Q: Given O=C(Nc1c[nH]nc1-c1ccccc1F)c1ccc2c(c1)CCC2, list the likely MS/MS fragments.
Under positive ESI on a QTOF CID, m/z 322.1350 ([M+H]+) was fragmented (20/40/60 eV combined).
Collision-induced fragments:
- Major [>30%]: 145.0661, 322.1371
- Moderate [5-30%]: 91.0550, 115.0549, 117.0705, 204.0576
- Minor [<5%]: 186.0471
